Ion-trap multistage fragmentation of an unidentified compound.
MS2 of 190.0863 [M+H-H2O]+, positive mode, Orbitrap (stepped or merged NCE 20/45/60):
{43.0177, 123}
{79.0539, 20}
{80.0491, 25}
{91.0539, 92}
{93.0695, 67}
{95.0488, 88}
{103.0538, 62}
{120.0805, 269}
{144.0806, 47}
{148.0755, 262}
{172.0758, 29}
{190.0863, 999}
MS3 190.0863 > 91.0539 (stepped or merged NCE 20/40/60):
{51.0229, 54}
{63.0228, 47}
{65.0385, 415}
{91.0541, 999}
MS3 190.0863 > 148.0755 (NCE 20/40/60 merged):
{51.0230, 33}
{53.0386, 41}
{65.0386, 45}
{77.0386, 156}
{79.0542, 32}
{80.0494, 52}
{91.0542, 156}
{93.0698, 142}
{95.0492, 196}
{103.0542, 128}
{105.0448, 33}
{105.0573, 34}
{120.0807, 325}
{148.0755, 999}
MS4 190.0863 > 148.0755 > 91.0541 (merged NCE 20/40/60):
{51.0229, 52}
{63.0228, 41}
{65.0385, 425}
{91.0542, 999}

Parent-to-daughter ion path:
C11H12NO2+ -(C4H5NO2)-> C7H7+
C11H12NO2+ -(C2H2O)-> C9H10NO+ -(C2H3NO)-> C7H7+
Q: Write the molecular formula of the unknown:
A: C11H13NO3
Q: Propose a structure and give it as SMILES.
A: CC(=O)Nc1c(C)cc(C)cc1C(=O)O
